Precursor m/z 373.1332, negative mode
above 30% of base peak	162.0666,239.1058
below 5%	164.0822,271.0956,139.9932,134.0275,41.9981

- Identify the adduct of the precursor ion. [M-H]-
- Which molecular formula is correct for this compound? C18H22N4O3S
- Which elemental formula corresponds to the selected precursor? C18H21N4O3S-
- Structurally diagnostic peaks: 41.9981 = cyanate
- Which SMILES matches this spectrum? Cc1c(NC(=O)c2ccc(S(=O)(=O)N3CCCC3)cc2)n[nH]c1C1CC1
- Instrument: Orbitrap ID-X
- Collision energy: 60% (normalized)
